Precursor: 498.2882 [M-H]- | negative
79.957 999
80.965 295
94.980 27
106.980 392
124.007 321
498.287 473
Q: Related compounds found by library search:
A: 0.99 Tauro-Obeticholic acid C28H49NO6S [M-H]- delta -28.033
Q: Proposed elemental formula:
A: C26H45NO6S
Q: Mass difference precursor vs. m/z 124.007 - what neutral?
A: C24H38O3
Q: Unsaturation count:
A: 5
Q: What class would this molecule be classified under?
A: Bile acids, alcohols and derivatives
Q: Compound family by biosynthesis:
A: Terpenoids > Steroids
Q: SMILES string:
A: CC(CCC(=O)NCCS(=O)(=O)O)C1CCC2C3C(O)CC4CC(O)CCC4(C)C3CCC12C
Q: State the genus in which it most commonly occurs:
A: Homo
Q: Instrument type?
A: Orbitrap ID-X
Q: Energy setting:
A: NCE 75
